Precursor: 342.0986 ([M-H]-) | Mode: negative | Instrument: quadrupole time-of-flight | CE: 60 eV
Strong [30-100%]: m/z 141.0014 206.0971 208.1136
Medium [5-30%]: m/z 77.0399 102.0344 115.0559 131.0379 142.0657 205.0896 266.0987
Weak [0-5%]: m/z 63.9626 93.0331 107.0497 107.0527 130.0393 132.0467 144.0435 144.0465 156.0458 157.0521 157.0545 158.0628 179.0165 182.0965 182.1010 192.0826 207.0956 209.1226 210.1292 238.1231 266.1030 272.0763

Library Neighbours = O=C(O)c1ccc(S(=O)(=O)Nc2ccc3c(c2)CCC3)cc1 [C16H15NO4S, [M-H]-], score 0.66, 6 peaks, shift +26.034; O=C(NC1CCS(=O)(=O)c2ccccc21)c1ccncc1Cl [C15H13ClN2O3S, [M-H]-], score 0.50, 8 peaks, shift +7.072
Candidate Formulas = C16H19F2NO3S (+1.5 ppm), C13H20F3NO4S (-1.9 ppm), C11H23ClFN5S2 (-2.5 ppm), C9H22N5O5PS (-6.0 ppm), C13H23F2NO3S2 (-8.4 ppm); 72 CHNOPSFCl formulas within 10 ppm
Formula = C16H19F2NO3S
Fragments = 208.1136 C15H14N-; 142.0657 C10H8N-; 141.0014 C6H5O2S-; 131.0379 C8H5NO-; 115.0559 C6H8FO-; 102.0344 C7H4N-; 77.0399 C6H5-; 63.9626 O2S-
Groups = amide; sulfone; benzene ring
Smiles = O=C(NC1CCS(=O)(=O)c2ccccc21)C1(C(F)F)CCCC1
